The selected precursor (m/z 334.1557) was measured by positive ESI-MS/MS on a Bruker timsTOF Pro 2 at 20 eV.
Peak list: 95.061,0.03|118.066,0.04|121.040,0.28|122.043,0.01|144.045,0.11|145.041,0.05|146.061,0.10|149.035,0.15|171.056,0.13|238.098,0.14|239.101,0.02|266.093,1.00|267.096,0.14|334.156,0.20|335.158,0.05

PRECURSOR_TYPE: [M+H]+
Formulas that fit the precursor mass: C8H22F2N7O3P (-1.7 ppm), C20H19N3O2 (+2.1 ppm), C10H17F2N9O2 (+3.3 ppm); 48 CHNOPSFCl formulas within 10 ppm
Which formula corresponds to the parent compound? C20H19N3O2
Annotated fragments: 266.093 C15H12N3O2+, 238.098 C14H12N3O+, 171.056 C10H7N2O+, 146.061 C9H8NO+, 145.041 C8H5N2O+, 144.045 C9H6NO+, 121.040 C6H5N2O+, 118.066 C8H8N+
From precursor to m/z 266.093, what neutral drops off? C5H8
SMILES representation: O=C(c1cc(-c2ccccc2)no1)N(c1ccccn1)C1CCCC1
Which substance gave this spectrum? N-cyclopentyl-3-phenyl-N-(pyridin-2-yl)-1,2-oxazole-5-carboxamide
